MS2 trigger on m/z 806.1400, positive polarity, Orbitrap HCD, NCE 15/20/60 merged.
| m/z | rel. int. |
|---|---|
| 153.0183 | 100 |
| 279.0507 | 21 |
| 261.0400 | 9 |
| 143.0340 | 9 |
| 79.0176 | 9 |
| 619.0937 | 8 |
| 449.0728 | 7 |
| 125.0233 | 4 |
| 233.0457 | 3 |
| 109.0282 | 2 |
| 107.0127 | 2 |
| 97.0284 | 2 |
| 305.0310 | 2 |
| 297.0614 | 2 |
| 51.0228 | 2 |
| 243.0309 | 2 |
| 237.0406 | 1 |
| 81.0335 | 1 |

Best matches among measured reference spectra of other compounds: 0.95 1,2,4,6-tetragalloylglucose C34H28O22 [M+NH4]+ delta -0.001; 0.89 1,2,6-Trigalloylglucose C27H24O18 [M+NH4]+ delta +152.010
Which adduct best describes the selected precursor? [M+NH4]+
Monoisotopic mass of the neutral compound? 788.1072
Based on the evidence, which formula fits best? C34H28O22
What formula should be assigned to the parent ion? C34H32NO22+
Natural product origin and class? Shikimates and Phenylpropanoids > Phenolic acids (C6-C1)
Name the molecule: 1,3,4,6-Tetragalloylglucose
Suggested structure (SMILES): O=C(OCC1OC(OC(=O)c2cc(O)c(O)c(O)c2)C(O)C(OC(=O)c2cc(O)c(O)c(O)c2)C1OC(=O)c1cc(O)c(O)c(O)c1)c1cc(O)c(O)c(O)c1
Which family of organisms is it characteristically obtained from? Euphorbiaceae
